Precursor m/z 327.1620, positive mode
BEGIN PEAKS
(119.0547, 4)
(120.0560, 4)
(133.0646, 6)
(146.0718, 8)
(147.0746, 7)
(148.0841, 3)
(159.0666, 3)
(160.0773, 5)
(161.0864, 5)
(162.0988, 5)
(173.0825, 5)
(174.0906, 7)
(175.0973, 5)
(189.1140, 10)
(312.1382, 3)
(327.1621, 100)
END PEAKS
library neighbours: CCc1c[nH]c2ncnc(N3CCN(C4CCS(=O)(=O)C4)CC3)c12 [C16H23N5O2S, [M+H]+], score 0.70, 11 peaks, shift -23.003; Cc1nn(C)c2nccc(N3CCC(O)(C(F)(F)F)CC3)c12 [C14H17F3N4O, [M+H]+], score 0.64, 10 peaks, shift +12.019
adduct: [M+H]+
neutral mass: 326.1543
candidate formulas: C20H23ClN2 (-0.8 ppm), C18H19FN4O (+1.3 ppm), C14H24F2O6 (+1.9 ppm), C13H19F5N4 (+5.3 ppm), C19H28Cl2 (-6.4 ppm); 41 CHNOPSFCl formulas within 10 ppm
formula: C18H19FN4O
smiles: CCc1c[nH]c2ncnc(N3CCOC(c4ccccc4F)C3)c12
instrument: Bruker timsTOF Pro 2
collision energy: stepped 20/40/60 eV
ccs: 177.8
